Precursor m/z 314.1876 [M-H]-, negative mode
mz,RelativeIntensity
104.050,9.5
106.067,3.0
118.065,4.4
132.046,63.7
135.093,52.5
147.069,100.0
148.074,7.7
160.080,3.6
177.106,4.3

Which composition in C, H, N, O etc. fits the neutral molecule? C18H25N3O2
What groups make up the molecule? amide, urea, benzene ring
Structure, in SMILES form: CC(=O)Nc1ccc(CCNC(=O)NC(C2CC2)C2CC2)cc1
MS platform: Bruker timsTOF Pro 2
Which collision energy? 60 eV
Collision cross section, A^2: 174.7
